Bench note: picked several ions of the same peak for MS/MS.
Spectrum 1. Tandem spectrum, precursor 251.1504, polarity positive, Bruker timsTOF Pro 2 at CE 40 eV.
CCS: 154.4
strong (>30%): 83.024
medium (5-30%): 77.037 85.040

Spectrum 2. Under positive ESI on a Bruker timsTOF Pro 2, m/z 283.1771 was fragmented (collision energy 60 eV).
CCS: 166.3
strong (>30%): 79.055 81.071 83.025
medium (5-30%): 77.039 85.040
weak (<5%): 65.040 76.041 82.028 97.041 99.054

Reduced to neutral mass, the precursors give 282.1693 from 251.1504 as [M+H-CH3OH]+, 282.1698 from 283.1771 as [M+H]+.
Which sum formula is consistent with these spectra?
C13H22N4O3
Write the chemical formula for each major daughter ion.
from the [M+H-CH3OH]+ precursor, 85.040 C3H5N2O+; 83.024 C3H3N2O+; 77.037 C6H5+
Structure, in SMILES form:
COC1CCCC(NC(=O)N(C)Cc2nc(C)no2)C1
Name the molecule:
1-(3-methoxycyclohexyl)-3-methyl-3-[(3-methyl-1,2,4-oxadiazol-5-yl)methyl]urea
